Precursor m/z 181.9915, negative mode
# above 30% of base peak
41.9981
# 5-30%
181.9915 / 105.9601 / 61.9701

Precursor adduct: [M-H]-. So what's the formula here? C7H5NO3S. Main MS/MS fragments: 105.9601 CNO3S-, 61.9701 NOS-, 41.9981 CNO-. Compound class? Benzothiazoles. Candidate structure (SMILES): O=C1NS(=O)(=O)c2ccccc21. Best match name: saccharin. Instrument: Orbitrap ID-X. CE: 45% (normalized).
